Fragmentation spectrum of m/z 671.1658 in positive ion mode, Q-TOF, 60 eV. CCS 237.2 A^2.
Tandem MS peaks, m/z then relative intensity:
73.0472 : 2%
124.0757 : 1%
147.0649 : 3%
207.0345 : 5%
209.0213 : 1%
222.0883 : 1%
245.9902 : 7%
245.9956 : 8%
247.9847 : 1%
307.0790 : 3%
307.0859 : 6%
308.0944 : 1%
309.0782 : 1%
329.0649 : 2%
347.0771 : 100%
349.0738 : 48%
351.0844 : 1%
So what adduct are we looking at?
[2M+Na]+
exact_mass_neutral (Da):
324.0877
Give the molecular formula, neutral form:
C15H17ClN2O4
Major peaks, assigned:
245.9956 C12H5ClNO3+
Structure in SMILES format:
c1(Cl)ccccc1-c1ocnc1C(=O)N(C)CC(O)COC
